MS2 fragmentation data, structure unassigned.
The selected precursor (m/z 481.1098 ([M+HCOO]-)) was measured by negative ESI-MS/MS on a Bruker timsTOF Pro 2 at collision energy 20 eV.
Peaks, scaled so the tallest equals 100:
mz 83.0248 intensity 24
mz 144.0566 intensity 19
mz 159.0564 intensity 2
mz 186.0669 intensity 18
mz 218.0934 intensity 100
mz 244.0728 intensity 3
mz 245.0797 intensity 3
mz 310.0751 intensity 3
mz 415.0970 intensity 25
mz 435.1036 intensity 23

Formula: C20H19ClF2N4O3
Smiles: COc1ccccc1C(NC(=O)NC(c1cccc(Cl)c1)C(F)F)c1noc(C)n1
